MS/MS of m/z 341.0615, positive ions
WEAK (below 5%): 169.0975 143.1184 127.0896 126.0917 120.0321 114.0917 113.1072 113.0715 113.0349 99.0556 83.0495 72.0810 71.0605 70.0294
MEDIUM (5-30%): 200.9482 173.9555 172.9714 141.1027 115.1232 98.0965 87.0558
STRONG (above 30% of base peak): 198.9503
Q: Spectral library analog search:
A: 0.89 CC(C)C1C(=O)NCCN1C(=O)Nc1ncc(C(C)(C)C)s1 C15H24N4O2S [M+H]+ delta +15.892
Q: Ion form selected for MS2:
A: [M+H]+
Q: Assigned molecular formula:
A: C13H17BrN4O2
Q: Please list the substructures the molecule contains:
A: lactam; urea; pyridine; piperazine; aryl bromide
Q: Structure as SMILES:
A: N1CCN(C(=O)Nc2ccncc2Br)C(C(C)C)C1=O
Q: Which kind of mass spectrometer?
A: Bruker timsTOF Pro 2
Q: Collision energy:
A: 40 eV
Q: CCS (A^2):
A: 171.8
